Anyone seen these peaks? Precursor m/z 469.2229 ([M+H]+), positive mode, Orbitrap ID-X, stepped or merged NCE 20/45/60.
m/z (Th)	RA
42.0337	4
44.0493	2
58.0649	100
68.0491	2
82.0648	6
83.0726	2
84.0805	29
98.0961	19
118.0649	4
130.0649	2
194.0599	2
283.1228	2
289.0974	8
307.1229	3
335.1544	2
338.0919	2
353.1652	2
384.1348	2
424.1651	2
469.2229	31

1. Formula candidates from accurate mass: C16H28F4N10S (+0.2 ppm), C18H26F2N10O3 (-0.3 ppm), C12H34ClFN10O4S (-0.3 ppm), C28H28N4O3 (-1.1 ppm), C17H30F2N6O7 (+2.6 ppm); 97 CHNOPSFCl formulas within 5 ppm
2. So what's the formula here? C28H28N4O3
3. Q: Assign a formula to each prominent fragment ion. 58.0649 C3H8N+; 42.0337 C2H4N+
4. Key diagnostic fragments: 58.0649 = dimethyliminium
5. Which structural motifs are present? imide; tertiary amine; benzene ring; indole
6. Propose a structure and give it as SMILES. CN(C)CC1CCn2cc(c3ccccc32)C2=C(C(=O)NC2=O)c2cn(c3ccccc23)CCO1
7. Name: Ruboxistaurin
